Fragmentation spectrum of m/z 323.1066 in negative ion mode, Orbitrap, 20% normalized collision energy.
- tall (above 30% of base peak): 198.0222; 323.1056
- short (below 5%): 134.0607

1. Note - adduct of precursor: [M-H]-
2. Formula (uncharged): C15H20N2O4S
3. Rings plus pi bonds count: 7
4. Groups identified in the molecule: ketone, sulfonamide, urea, benzene ring
5. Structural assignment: CC(=O)c1ccc(S(=O)(=O)NC(=O)NC2CCCCC2)cc1
6. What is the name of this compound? acetohexamide
